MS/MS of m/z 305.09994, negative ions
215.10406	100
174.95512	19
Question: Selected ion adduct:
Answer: [M+HCOO]-
Question: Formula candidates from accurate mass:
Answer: C8H16ClF3N4 (+0.7 ppm), C11H12N6O2 (-1.7 ppm), C16H14F2O (+1.8 ppm), C13H15F3O2 (-2.6 ppm), C6H12F4N6O (+3.3 ppm); 9 CHNOPSFCl formulas within 5 ppm
Question: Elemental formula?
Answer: C11H12N6O2
Question: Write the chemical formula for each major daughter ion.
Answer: 215.10406 C10H11N6-
Question: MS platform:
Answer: Orbitrap ID-X
Question: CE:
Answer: NCE 20%
